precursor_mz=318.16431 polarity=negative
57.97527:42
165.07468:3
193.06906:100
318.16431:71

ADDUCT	[M-H]-
NEUTRAL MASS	319.1718
CANDIDATE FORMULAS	C17H25N3OS (-0.8 ppm), C15H27FNO3P (+1.0 ppm), C14H23F2N3O3 (+2.6 ppm); 10 CHNOPSFCl formulas within 5 ppm
FORMULA	C17H25N3OS
FRAGMENTS	57.97527 CNS-
RDBE	7
SMILES	CN1CCN(C(=S)NC(=O)c2ccc(C(C)(C)C)cc2)CC1
INSTRUMENT	Orbitrap ID-X, MSn scans merged into one pseudo-MS2
COLLISION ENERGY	NCE 20/40/60 merged
